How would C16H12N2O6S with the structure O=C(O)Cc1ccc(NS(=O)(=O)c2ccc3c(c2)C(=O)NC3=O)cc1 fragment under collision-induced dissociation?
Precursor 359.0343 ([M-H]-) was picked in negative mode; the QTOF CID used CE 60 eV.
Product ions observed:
- Intense (30-100%): 237.067 235.051 162.019 159.020 146.025 [C8H4NO2-] 118.030 [C7H4NO-]
- Moderate (5-30%): 250.074 249.067 224.071 205.077 204.069 193.078 191.064 191.059 172.040 161.036 160.028 145.017 106.066 [C7H8N-] 78.034
CCS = 180.7
